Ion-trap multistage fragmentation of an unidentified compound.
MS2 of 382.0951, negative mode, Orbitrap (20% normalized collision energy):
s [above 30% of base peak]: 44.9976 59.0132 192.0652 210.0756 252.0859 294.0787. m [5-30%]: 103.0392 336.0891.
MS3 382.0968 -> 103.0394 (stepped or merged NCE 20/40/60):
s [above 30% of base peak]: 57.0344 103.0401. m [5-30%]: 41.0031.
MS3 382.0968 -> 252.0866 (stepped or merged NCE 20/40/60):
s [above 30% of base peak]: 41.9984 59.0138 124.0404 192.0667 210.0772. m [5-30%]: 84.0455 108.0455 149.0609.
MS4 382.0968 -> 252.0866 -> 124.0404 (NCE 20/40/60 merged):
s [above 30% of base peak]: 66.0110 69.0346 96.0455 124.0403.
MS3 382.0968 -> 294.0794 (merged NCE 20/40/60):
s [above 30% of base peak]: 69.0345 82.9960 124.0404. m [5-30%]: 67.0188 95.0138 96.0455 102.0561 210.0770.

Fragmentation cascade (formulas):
C17H20NO7S- -(C5H6O2S)-> C12H14NO5- -(C6H8O3)-> C6H6NO2-
C17H20NO7S- -(C3H4O3)-> C14H16NO4S-
ADDUCT	[M+HCOO]-
FORMULA	C16H19NO5S
SMILES	CC(=O)OC(C)(C)C(=O)NCC(O)(c1ccco1)c1cccs1
